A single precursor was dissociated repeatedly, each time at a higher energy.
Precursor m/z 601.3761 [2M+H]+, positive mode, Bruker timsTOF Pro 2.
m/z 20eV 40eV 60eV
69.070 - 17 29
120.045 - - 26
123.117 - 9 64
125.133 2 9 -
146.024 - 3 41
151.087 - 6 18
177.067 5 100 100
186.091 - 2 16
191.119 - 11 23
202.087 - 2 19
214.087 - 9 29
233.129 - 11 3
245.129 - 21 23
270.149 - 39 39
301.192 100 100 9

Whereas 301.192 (C18H25N2O2+) is the most intense fragment under gentle conditions, 177.067 (C9H9N2O2+) prevails under harsh ones.
Question: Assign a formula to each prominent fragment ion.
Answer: 301.192 C18H25N2O2+; 270.149 C17H20NO2+; 245.129 C14H17N2O2+; 233.129 C13H17N2O2+; 214.087 C13H12NO2+; 202.087 C12H12NO2+; 191.119 C11H15N2O+; 177.067 C9H9N2O2+
Question: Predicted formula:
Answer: C18H24N2O2
Question: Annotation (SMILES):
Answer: CC1(C)C(C=C(C)C)C1C(=O)Nc1cccc(C(=O)NC)c1
Question: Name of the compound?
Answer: 3-[2,2-dimethyl-3-(2-methylprop-1-en-1-yl)cyclopropaneamido]-N-methylbenzamide
